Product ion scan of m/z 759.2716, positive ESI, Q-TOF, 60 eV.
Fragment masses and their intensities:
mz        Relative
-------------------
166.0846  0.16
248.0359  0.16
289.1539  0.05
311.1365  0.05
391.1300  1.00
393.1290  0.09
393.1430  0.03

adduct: [2M+Na]+
neutral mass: 368.1406
precursor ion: C34H48N4NaO10S2+
fragments: 391.1300 C17H24N2NaO5S+; 311.1365 C16H20N2NaO3+; 166.0846 C7H13NNaO2+
formula: C17H24N2O5S
rdbe: 7
groups: carboxylic acid, sulfone, urea, benzene ring, piperidine
smiles: CS(=O)(=O)CC(NC(=O)N1CCCC(CC(=O)O)C1)c1ccccc1
